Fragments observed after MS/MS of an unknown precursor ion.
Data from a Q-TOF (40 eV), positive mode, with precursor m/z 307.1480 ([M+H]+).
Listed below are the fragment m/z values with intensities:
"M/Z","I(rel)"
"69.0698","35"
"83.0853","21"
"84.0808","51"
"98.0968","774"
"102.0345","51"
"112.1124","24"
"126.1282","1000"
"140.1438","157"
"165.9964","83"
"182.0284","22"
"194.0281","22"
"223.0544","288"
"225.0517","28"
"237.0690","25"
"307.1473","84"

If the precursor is [M+H]+, then M = 307.1480 - 1.0073 = 306.1407 Da.
10 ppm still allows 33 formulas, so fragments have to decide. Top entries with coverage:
C9H22N8S2 -0.5 ppm, 96%
C16H22N2O2S +1.7 ppm, 99%
C11H23ClN6S +4.5 ppm, 96%
C13H20F2N2O4 +5.3 ppm, 92%
The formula C16H22N2O2S best accounts for the observed fragments, at +1.7 ppm and RDBE 7.
Sub-formulas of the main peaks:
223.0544 C10H11N2O2S+, loss of C6H12
165.9964 C7H4NO2S+, loss of C9H19N
140.1438 C9H18N+, loss of C7H5NO2S
126.1282 C8H16N+, loss of C8H7NO2S
102.0345 C7H4N+, loss of C9H19NO2S
98.0968 C6H12N+, loss of C10H11NO2S
84.0808 C5H10N+, loss of C11H13NO2S; tetrahydropyridinium (piperidine type)
Structural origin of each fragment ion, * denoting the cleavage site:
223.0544 *CN(*)CCS(=O)(=O)c1ccc(C#N)cc1
165.9964 *S(=O)(=O)c1ccc(C#N)cc1
140.1438 *CCN1CCC(C)CC1C
126.1282 *CN1CCC(C)CC1C
Final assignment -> 4-[2-(2,4-dimethylpiperidin-1-yl)ethanesulfonyl]benzonitrile, C16H22N2O2S, CC1CCN(CCS(=O)(=O)c2ccc(C#N)cc2)C(C)C1
